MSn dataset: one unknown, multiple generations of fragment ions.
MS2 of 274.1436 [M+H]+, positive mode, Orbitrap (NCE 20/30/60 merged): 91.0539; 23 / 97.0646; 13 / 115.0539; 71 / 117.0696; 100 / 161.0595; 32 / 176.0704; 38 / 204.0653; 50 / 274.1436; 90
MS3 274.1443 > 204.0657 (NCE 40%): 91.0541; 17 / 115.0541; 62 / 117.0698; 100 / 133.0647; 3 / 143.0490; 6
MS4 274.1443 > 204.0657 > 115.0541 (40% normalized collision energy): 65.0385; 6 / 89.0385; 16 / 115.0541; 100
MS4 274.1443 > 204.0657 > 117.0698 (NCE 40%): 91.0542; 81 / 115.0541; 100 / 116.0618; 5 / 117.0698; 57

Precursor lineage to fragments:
C16H20NO3+ -(C5H10)-> C11H10NO3+ -(C2H3NO3)-> C9H7+
C16H20NO3+ -(C5H10)-> C11H10NO3+ -(C2HNO3)-> C9H9+
{"formula": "C16H19NO3", "smiles": "CCC1(C(=O)N2CCc3c(cccc3C(=O)O)C2)CC1", "name": "2-(1-ethylcyclopropanecarbonyl)-1,2,3,4-tetrahydroisoquinoline-5-carboxylic acid"}
